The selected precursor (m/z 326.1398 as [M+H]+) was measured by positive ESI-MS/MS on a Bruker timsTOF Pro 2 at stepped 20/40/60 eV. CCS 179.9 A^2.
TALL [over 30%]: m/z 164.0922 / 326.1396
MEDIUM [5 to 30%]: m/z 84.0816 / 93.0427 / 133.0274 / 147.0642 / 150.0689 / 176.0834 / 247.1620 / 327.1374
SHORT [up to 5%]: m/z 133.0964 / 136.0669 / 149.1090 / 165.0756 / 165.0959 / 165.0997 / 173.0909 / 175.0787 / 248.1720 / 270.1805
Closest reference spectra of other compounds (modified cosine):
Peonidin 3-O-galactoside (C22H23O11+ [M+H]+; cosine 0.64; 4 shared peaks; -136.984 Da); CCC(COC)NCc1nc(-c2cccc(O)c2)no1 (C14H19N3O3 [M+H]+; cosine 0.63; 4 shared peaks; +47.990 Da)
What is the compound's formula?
C12H19N7O2S
Top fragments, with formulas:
247.1620 C12H19N6+, 164.0922 C7H10N5+, 84.0816 C5H10N+
Structure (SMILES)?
CCn1cnc2c(NC3CCN(S(N)(=O)=O)CC3)ncnc21
